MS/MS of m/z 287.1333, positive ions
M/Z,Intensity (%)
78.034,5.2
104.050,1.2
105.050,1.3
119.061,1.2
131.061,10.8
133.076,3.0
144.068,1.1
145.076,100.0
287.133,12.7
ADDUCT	[M+H]+
NEUTRAL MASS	286.1252
CANDIDATE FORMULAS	C12H25ClFO2P (-1.6 ppm), C15H18N4S (+2.8 ppm), C13H20FN2O2P (+4.8 ppm), C7H17ClF2N8 (+9.6 ppm), C8H19FN4O6 (-9.9 ppm); 27 CHNOPSFCl formulas within 10 ppm
FORMULA	C15H18N4S
SMILES	CCCc1cnc(NCc2c(C)nc3ccccn23)s1
NAME	N-({2-methylimidazo[1,2-a]pyridin-3-yl}methyl)-5-propyl-1,3-thiazol-2-amine
INSTRUMENT	Bruker timsTOF Pro 2
COLLISION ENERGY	20/40/60 eV combined
CCS	169.9
